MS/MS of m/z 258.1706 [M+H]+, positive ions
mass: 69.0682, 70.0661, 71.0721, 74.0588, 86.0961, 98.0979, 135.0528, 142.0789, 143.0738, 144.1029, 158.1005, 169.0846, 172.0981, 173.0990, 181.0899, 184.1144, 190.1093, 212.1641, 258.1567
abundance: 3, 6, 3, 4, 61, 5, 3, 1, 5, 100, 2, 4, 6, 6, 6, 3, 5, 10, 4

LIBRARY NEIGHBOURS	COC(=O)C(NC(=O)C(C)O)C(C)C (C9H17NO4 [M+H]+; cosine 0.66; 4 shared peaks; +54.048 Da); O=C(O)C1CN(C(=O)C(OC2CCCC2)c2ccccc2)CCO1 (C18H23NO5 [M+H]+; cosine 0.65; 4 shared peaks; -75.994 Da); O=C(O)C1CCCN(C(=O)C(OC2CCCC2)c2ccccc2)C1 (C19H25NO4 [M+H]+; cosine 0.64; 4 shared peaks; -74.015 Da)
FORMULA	C13H23NO4
SMILES	CC(C)(C)C(NC(=O)COC1CCCC1)C(=O)O
NAME	(2S)-2-[2-(cyclopentyloxy)acetamido]-3,3-dimethylbutanoic acid
INSTRUMENT	Bruker timsTOF Pro 2
COLLISION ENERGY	20/40/60 eV combined
CCS	160.9
